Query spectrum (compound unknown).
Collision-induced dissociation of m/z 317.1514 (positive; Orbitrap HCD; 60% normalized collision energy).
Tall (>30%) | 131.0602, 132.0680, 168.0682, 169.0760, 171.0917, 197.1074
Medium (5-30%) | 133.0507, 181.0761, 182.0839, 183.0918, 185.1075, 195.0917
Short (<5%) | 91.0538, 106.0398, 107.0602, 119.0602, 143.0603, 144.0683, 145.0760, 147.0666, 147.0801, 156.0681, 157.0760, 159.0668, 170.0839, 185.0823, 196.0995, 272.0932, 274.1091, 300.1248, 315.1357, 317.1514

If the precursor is [M+H]+, then M = 317.1514 - 1.0073 = 316.1441 Da.
Searched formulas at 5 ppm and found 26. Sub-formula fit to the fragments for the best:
C18H16N6 +1.5 ppm, 99%
C15H17FN6O -2.1 ppm, 98%
C7H19ClF2N10 -3.0 ppm, 71%
C10H20N8O2S +3.6 ppm, 32%
C17H21ClN4 -4.3 ppm, 97%
Formula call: C18H16N6 | +1.5 ppm | RDBE 14
Interpreting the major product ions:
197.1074 C13H13N2+, loss of C5H4N4
195.0917 C13H11N2+, loss of C5H6N4
171.0917 C11H11N2+, loss of C7H6N4
169.0760 C11H9N2+, loss of C7H8N4
168.0682 C11H8N2+, loss of C7H9N4
132.0680 C8H8N2+, loss of C10H9N4
131.0602 C8H7N2+, loss of C10H10N4
Pieces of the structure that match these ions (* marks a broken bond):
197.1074 *CCC(CC*)c1ccc2cccnc2n1
195.0917 *CCC(CC*)c1ccc2cccnc2n1
131.0602 *c1ccc2cccnc2n1
Confirmed: N#Cc1ccnc(N2CCC(c3ccc4cccnc4n3)CC2)n1 (C18H16N6).
